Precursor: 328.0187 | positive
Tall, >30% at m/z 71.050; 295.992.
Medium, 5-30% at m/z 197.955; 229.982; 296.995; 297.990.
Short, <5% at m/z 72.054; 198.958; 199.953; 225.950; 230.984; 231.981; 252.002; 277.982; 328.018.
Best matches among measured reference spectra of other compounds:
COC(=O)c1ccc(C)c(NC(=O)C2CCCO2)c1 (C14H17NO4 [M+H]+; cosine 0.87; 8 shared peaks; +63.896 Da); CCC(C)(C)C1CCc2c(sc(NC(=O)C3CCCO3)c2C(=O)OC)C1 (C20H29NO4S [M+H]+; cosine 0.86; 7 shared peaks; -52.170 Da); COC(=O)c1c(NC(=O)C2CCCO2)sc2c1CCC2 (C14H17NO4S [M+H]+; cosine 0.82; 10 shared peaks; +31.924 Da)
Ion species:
[M+H]+
Molecular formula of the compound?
C13H14BrNO4
Elemental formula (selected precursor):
C13H15BrNO4+
Which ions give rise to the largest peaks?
295.992 C12H11BrNO3+; 197.955 C7H5BrNO+; 71.050 C4H7O+
Functional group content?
ester; amide; methoxy; benzene ring; aryl bromide
Give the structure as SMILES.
COC(=O)c1ccc(Br)cc1NC(=O)C1CCCO1
Instrument:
Bruker timsTOF Pro 2
Energy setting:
20 eV
CCS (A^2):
163.7
